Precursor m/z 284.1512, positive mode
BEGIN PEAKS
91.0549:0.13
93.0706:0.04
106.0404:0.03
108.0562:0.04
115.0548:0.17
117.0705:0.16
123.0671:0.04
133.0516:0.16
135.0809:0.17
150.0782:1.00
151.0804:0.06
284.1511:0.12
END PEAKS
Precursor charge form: [M+H]+
Monoisotopic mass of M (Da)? 283.1433
Elemental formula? C15H17N5O
Assign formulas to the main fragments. 150.0782 C6H8N5+, 135.0809 C9H11O+, 133.0516 C6H5N4+, 117.0705 C9H9+, 115.0548 C9H7+
Unsaturation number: 10
Translate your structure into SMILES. Cc1ccccc1C(CO)Nc1ncnc2c1ncn2C
Instrument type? Bruker timsTOF Pro 2
CE: stepped 20/40/60 eV
Collision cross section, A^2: 165.0
